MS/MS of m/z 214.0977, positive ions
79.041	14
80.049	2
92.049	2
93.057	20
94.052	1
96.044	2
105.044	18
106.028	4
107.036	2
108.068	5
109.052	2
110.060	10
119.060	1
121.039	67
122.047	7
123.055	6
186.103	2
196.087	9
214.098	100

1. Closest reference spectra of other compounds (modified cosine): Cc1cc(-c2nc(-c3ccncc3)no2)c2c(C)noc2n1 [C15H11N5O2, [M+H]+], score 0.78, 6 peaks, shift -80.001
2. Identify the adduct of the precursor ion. [M+H]+
3. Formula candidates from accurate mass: C12H11N3O (+1.0 ppm), C9H12FN3O2 (-4.4 ppm)
4. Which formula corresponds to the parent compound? C12H11N3O
5. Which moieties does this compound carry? amide; aniline nitrogen; benzene ring; pyridine
6. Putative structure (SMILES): N(Nc1ccccc1)C(=O)c1ccncc1
7. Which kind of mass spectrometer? Orbitrap ID-X
8. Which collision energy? NCE 20
